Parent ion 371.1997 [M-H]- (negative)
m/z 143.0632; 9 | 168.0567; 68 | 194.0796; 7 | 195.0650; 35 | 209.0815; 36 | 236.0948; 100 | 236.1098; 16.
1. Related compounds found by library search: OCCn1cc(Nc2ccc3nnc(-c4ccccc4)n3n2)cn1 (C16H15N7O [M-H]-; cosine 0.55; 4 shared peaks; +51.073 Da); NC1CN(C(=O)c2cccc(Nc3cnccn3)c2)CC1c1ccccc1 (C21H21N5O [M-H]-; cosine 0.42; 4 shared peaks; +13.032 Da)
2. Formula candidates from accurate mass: C20H33ClO4 (+0.6 ppm), C22H24N6 (+2.0 ppm), C14H25FN8O3 (+9.7 ppm); 53 CHNOPSFCl formulas within 10 ppm
3. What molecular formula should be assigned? C22H24N6
4. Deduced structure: CC(Nc1cc(-c2ccccc2)nc2ncnn12)C(c1ccccc1)N(C)C
5. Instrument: Bruker timsTOF Pro 2
6. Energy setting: 60 eV
7. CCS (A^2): 199.1
